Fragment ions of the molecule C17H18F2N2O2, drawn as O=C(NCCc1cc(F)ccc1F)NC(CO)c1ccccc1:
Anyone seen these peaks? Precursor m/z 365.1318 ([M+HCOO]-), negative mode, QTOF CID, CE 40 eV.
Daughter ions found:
|Peak m/z|RA|ion|
|---|---|---|
|77.040|10|C6H5-|
|104.049|6|C7H6N-|
|118.065|90|C8H8N-|
|127.036|100|C7H5F2-|
|132.042|4||
|132.045|6|C8H6NO-|
|134.041|11|C8H5FN-|
|136.056|35|C8H7FN-|
|149.071|80|C8H9N2O-|
|161.073|7||
|182.040|5||
CCS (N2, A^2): 185.1
